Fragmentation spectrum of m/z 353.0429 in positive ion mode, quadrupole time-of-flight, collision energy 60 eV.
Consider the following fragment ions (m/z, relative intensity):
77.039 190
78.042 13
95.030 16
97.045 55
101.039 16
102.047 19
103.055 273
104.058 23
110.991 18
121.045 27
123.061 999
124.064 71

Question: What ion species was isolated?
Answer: [M+H]+
Question: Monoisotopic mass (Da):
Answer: 352.0352
Question: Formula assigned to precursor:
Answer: C15H14FN2O3S2+
Question: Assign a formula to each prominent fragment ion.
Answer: 123.061 C8H8F+; 103.055 C8H7+; 97.045 C6H6F+; 77.039 C6H5+
Question: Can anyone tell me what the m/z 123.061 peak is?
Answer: C8H8F+
Question: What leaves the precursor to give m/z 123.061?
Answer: C7H6N2O3S2
Question: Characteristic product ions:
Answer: 77.039 = phenyl
Question: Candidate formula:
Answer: C15H13FN2O3S2
Question: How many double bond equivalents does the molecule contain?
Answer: 10
Question: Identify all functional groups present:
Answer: benzene ring, thiophene, aryl fluoride
Question: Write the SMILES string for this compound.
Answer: Cc1cc(F)ccc1CS(=O)(=O)Cc1noc(-c2ccsc2)n1
